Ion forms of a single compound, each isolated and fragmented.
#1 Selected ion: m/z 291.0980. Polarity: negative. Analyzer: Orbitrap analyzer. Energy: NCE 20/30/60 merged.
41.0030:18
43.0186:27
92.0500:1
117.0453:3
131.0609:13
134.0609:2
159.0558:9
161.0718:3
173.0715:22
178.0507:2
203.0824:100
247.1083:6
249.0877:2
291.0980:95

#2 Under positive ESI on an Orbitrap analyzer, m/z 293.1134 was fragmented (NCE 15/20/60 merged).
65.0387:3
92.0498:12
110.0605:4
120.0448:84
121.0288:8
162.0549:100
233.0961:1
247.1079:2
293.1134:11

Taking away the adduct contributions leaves 292.1053 from 291.0980 as [M-H]-; 292.1061 from 293.1134 as [M+H]+.
Proposed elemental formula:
C14H16N2O5
Fragmentation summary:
from the [M-H]- precursor, 203.0824 C11H11N2O2-; 173.0715 C10H9N2O-; 131.0609 C8H7N2-; 43.0186 C2H3O-; 41.0030 C2HO-
Can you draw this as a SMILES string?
CC(=O)Nc1ccc(C(=O)N2CCOC(C(=O)O)C2)cc1
